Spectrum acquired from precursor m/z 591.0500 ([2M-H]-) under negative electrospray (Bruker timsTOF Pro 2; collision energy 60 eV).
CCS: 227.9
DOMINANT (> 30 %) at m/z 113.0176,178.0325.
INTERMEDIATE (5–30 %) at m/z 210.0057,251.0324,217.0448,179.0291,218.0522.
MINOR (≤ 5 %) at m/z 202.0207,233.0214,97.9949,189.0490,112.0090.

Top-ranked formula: C12H12N2O3S2. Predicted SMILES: Cc1cc(C(=O)NCc2nc(C(=O)O)cs2)c(C)s1. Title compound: 2-{[(2,5-dimethylthiophen-3-yl)formamido]methyl}-1,3-thiazole-4-carboxylic acid.
